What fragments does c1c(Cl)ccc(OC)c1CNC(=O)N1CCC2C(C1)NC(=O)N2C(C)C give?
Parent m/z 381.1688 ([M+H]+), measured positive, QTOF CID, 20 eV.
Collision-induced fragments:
                  m/z    relative abundance
              125.016                     3
              155.026                   100
              168.078                     3
              172.053                     3
              184.145                    11
              210.124                     7
              239.151                    11
              364.144                    25
              381.170                    62
